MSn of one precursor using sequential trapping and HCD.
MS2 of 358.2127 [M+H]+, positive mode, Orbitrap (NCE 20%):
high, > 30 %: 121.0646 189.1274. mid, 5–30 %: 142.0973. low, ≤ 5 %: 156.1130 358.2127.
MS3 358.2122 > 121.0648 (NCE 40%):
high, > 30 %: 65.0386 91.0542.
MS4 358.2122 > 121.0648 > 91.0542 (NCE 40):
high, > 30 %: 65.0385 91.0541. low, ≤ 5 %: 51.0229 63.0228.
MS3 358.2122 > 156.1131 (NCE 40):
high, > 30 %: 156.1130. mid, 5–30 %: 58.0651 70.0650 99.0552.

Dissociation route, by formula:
C20H28N3O3+ -(C12H19N3O2)-> C8H9O+ -(CH2O)-> C7H7+
1. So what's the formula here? C20H27N3O3
2. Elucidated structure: COc1ccccc1C1(C(=O)N2CCN3C(=O)NCC3C2)CCCCC1
